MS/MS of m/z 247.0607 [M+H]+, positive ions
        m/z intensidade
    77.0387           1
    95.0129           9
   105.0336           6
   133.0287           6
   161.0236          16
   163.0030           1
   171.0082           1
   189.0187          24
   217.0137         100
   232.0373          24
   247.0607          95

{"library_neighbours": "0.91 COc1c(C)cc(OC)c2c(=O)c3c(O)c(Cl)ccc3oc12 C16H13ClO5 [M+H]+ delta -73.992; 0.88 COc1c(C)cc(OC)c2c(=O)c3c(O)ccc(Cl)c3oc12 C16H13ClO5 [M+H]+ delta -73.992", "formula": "C13H10O5", "np_class": "Shikimates and Phenylpropanoids > Coumarins > Furocoumarins", "name": "Isopimpinellin", "smiles": "COc1c2ccoc2c(OC)c2oc(=O)ccc12", "reported_from": "Apium graveolens, Toddalia asiatica, Ruta graveolens, Cnidium monnieri and 76 more", "instrument": "Orbitrap ID-X", "collision_energy": "merged NCE 20/30/45/60"}
